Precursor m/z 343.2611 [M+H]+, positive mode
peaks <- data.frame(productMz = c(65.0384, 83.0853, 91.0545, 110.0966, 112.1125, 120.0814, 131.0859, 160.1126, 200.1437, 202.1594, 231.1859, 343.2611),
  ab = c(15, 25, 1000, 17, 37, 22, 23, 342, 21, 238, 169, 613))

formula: C19H30N6
fragments: 231.1859 C15H23N2+, 202.1594 C14H20N+, 160.1126 C11H14N+, 112.1125 C7H14N+, 91.0545 C7H7+
name: 1-benzyl-3,5-dimethyl-N-{[1-(propan-2-yl)-1H-1,2,3,4-tetrazol-5-yl]methyl}piperidin-4-amine
smiles: CC1CN(Cc2ccccc2)CC(C)C1NCc1nnnn1C(C)C
instrument: Bruker timsTOF Pro 2
collision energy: stepped 20/40/60 eV
ccs: 184.3
